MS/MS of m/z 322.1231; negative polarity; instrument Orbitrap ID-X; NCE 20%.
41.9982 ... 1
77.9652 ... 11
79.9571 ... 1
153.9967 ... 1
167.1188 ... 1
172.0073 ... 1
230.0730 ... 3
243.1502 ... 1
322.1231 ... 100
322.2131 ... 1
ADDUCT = [M-H]-
CANDIDATE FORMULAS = C15H21N3O3S (0.0 ppm), C9H20F3N3O6 (-0.1 ppm), C13H23F2N3S2 (+0.7 ppm), C13H15F2N7O (-0.7 ppm), C17H22ClNO3 (+4.8 ppm); 18 CHNOPSFCl formulas within 5 ppm
FORMULA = C15H21N3O3S
FRAGMENTS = 77.9652 NO2S-
RDBE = 7
SMILES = C1CNCCC1C1CC1C(=O)NS(=O)(=O)Cc1ccccn1
